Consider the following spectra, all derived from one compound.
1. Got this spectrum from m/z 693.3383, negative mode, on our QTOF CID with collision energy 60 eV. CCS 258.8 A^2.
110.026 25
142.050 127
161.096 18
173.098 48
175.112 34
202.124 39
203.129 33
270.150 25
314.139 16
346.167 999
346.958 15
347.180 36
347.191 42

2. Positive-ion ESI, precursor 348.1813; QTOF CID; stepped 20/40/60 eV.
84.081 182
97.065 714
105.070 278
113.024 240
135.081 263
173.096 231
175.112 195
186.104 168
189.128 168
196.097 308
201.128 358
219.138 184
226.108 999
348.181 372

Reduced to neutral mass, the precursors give 347.1728 from 693.3383 as [2M-H]-; 347.1740 from 348.1813 as [M+H]+.
Assigned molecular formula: C19H25NO5. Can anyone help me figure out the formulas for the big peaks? from the [M+H]+ precursor, 226.108 C11H16NO4+, 201.128 C14H17O+, 196.097 C10H14NO3+, 105.070 C8H9+, 97.065 C6H9O+. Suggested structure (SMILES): COc1ccc(C)cc1C1(CNC(=O)C2CC2C(=O)O)CCOCC1.
